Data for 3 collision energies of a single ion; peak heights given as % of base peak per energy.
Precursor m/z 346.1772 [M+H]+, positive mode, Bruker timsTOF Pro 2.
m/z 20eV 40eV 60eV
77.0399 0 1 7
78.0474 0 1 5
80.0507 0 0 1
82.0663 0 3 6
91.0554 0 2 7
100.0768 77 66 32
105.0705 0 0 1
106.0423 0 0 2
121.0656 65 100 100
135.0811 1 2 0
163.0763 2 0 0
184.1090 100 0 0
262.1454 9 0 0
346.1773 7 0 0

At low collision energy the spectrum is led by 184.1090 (C8H14N3O2+); at high energy, 121.0656 (C8H9O+) takes over.
Write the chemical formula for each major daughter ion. 184.1090 C8H14N3O2+; 121.0656 C8H9O+; 100.0768 C5H10NO+. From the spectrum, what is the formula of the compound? C18H23N3O4. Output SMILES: COc1ccc(CCC(=O)N2CCOC(C)C2c2nc(C)no2)cc1.
